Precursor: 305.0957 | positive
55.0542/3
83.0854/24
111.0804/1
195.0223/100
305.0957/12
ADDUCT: [M+H]+
FORMULA: C15H16N2O3S
SMILES: c1(NC(=O)C2CCCCC2)nc2cc3c(cc2s1)OCO3
INSTRUMENT: Orbitrap ID-X
COLLISION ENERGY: 30% (normalized)
